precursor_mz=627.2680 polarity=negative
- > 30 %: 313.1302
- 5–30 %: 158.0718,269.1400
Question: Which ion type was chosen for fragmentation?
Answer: [2M-H]-
Question: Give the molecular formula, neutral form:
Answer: C16H18N4O3
Question: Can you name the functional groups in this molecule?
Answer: carboxylic acid; amide; benzene ring
Question: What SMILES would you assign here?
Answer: c1cc(-n2cncn2)cc(C)c1C(=O)NC1(C(=O)O)CCCC1
Question: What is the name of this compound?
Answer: 1-[2-methyl-4-(1H-1,2,4-triazol-1-yl)benzamido]cyclopentane-1-carboxylic acid
Question: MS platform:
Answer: Bruker timsTOF Pro 2
Question: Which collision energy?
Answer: 20/40/60 eV combined
Question: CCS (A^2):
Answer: 247.7
